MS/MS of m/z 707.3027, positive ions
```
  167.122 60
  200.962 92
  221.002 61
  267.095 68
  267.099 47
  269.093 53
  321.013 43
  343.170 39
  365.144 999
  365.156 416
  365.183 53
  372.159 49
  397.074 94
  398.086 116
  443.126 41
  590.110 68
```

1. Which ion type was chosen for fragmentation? [2M+Na]+
2. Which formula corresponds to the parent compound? C17H21F3N2O2
3. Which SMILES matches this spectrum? CC(C)C(=O)N1CCC(NC(=O)c2ccc(C(F)(F)F)cc2)CC1
4. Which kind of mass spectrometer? Bruker timsTOF Pro 2
5. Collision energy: 20/40/60 eV combined
6. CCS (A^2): 257.5
